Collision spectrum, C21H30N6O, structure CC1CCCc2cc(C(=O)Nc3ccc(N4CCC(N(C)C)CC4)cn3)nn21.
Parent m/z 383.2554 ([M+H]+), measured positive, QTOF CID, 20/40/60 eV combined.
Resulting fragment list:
# DOMINANT [> 30 %]
163.087	383.256
# INTERMEDIATE [5–30 %]
338.198	365.246
# MINOR [≤ 5 %]
91.055	133.077	159.092	176.118	320.187
Ion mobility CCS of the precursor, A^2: 206.8
